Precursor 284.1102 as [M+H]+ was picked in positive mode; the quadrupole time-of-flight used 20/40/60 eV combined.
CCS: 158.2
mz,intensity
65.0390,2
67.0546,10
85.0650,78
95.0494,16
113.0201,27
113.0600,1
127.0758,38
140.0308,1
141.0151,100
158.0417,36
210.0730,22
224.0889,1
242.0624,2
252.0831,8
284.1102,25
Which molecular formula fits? C14H15F2NO3
SMILES: COC(=O)CC(NC(=O)c1ccc(F)cc1F)C1CC1
